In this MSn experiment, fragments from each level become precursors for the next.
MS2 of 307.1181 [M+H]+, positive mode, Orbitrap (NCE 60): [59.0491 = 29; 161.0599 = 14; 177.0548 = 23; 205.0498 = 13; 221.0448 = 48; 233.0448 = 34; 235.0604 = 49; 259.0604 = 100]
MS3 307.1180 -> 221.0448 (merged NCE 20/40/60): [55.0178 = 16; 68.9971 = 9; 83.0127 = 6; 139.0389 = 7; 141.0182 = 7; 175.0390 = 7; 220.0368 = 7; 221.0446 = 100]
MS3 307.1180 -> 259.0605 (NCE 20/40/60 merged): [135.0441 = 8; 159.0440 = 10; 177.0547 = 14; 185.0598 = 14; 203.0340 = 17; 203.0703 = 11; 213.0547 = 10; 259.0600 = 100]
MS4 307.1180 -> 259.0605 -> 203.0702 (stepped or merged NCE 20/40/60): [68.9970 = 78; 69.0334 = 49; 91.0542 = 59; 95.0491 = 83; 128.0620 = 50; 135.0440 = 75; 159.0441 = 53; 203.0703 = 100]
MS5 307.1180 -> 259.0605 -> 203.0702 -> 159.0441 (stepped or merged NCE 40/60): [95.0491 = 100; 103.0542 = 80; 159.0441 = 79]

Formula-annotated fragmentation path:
C16H19O6+ -(C5H10O)-> C11H9O5+
C16H19O6+ -(C2H8O)-> C14H11O5+ -(C2O2)-> C12H11O3+ -(C2H4O)-> C10H7O2+
Formula: C16H18O6
Class: Benzopyrans / 1-benzopyrans
Name: Cimifugin
Smiles: c1(=O)cc(CO)oc2cc3c(c(OC)c12)CC(C(C)(C)O)O3
Main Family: Apiaceae
